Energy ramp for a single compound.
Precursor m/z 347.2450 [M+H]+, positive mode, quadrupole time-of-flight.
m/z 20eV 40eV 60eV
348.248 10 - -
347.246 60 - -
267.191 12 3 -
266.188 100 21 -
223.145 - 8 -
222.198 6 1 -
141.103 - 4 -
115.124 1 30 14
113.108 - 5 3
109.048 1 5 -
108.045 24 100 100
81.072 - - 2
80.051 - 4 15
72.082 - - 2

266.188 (C14H24N3O2+) dominates at low energy and 108.045 (C6H6NO+) at high energy.
Q: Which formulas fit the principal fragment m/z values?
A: 266.188 C14H24N3O2+; 115.124 C6H15N2+; 108.045 C6H6NO+; 80.051 C5H6N+
Q: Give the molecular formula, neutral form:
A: C19H30N4O2
Q: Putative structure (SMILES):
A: c1(C(=O)N2CCC(CC(=O)N3CCN(CC)CC3)CC2)cccn1C
